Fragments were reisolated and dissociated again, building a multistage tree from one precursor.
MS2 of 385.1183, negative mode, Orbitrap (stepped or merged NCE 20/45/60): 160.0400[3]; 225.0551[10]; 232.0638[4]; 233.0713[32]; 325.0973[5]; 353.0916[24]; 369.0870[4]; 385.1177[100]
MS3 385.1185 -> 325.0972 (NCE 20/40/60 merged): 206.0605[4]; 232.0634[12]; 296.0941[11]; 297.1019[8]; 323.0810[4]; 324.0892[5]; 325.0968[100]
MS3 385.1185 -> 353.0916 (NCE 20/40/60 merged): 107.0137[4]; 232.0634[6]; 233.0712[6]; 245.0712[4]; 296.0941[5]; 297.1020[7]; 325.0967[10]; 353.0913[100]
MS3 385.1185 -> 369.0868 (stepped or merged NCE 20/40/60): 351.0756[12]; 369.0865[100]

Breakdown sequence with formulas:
C23H17N2O4- -(C2H4O2)-> C21H13N2O2-
C23H17N2O4- -(CH4O)-> C22H13N2O3-
C23H17N2O4- -(CH4)-> C22H13N2O4-
Q: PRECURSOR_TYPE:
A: [M-H]-
Q: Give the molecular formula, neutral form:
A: C23H18N2O4
Q: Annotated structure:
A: COc1ccccc1-n1c(C=Cc2ccc(O)c(O)c2)nc2ccccc2c1=O
Q: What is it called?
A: (E)-2-(3,4-Dihydroxystyryl)-3-(2-methoxyphenyl)quinazolin-4(3H)-one
